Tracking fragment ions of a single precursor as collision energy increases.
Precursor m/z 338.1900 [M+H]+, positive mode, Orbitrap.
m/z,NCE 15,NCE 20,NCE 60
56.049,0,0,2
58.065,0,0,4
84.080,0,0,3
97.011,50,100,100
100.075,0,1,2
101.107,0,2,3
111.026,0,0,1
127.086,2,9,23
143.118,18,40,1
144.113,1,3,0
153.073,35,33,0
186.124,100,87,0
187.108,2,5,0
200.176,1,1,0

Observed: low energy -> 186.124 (C8H16N3O2+) base peak; high energy -> 97.011 (C5H5S+) base peak.
Dominant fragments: 186.124 C8H16N3O2+, 153.073 C9H13S+, 143.118 C7H15N2O+, 127.086 C6H11N2O+, 97.011 C5H5S+. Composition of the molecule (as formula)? C17H27N3O2S. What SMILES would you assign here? CC(=O)N1CCCN(C(=O)NC(CC(C)C)c2cccs2)CC1.
